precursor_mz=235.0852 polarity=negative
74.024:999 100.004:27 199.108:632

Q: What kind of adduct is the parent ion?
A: [M+Cl]-
Q: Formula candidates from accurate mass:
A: C9H16N2O3 (-1.5 ppm)
Q: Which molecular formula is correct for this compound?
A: C9H16N2O3
Q: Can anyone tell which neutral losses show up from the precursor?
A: ClH (hydrogen chloride) to 199.108
Q: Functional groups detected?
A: carboxylic acid, urea
Q: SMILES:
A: O=C(O)CNC(=O)NC1CCCCC1
Q: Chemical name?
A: N-[(CYCLOHEXYLAMINO)CARBONYL]GLYCINE
Q: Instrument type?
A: Orbitrap ID-X
Q: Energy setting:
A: 20% (normalized)
